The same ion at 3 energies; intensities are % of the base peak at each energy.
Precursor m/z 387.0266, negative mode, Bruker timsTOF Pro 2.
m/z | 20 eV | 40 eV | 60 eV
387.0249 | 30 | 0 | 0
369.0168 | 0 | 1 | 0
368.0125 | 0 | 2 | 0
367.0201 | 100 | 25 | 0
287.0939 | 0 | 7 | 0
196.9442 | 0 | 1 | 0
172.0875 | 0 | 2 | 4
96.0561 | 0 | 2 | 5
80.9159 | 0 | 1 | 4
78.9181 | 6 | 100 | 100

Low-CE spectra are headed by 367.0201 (C17H12BrN4O-); high-CE spectra are headed by 78.9181 (Br-).
Q: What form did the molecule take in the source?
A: [M-H]-
Q: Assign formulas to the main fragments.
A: 367.0201 C17H12BrN4O-; 78.9181 Br-
Q: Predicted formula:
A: C17H14BrFN4O
Q: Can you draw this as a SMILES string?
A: Cc1nc(C)n(-c2ccc(C(=O)Nc3ccc(Br)cc3F)cc2)n1
